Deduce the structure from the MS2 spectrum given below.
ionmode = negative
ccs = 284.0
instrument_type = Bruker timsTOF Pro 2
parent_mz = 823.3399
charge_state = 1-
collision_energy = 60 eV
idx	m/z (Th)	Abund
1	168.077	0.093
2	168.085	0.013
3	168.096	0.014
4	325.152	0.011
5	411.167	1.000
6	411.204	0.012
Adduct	[2M-H]-
Precursor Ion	C42H47N8O10-
Fragments	411.167 C21H23N4O5-, 168.077 C7H10N3O2-
Formula	C21H24N4O5
Groups	amide; imide; urea; benzene ring; piperidine
Smiles	CC(C)CC(C(=O)N1CCC2(CC1)NC(=O)NC2=O)N1C(=O)c2ccccc2C1=O
Name	8-[2-(1,3-dioxo-2,3-dihydro-1H-isoindol-2-yl)-4-methylpentanoyl]-1,3,8-triazaspiro[4.5]decane-2,4-dione
